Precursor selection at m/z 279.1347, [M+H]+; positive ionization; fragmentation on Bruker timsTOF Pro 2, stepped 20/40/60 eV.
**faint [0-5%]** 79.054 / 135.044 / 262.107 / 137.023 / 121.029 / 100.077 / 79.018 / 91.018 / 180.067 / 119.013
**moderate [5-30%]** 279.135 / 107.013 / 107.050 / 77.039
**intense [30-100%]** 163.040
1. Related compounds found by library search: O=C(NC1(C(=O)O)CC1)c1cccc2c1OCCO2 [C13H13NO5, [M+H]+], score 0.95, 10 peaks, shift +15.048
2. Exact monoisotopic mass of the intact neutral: 278.1267
3. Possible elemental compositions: C14H18N2O4 (+2.8 ppm), C12H15FN6O (-6.2 ppm), C8H19N6O3P (+6.5 ppm), C14H18F4O (-7.0 ppm), C15H19FN2S (+7.6 ppm); 20 CHNOPSFCl formulas within 10 ppm
4. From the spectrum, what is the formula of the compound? C14H18N2O4
5. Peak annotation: 163.040 C9H7O3+; 135.044 C8H7O2+; 107.050 C7H7O+; 107.013 C6H3O2+; 79.054 C6H7+; 77.039 C6H5+
6. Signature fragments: 77.039 = phenyl
7. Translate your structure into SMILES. NCC1CN(C(=O)c2cccc3c2OCCO3)CCO1
8. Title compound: 1-[4-(2,3-dihydro-1,4-benzodioxine-5-carbonyl)morpholin-2-yl]methanamine
